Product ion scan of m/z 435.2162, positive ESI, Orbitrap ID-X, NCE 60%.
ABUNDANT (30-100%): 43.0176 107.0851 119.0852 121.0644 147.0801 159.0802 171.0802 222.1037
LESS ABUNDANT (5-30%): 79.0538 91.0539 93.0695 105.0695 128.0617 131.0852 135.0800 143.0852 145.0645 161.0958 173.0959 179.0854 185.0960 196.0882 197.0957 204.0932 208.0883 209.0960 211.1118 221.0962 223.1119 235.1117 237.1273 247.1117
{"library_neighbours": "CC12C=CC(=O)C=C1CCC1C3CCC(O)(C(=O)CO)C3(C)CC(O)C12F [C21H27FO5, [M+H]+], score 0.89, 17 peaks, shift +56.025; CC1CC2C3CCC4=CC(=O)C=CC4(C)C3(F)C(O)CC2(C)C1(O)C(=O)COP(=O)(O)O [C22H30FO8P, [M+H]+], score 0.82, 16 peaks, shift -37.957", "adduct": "[M+H]+", "formula": "C24H31FO6", "class": "Pregnane steroids", "smiles": "CC(=O)OCC(=O)C1(O)C(C)CC2C3CCC4=CC(=O)C=CC4(C)C3(F)C(O)CC21C", "name": "Dexamethasone acetate"}
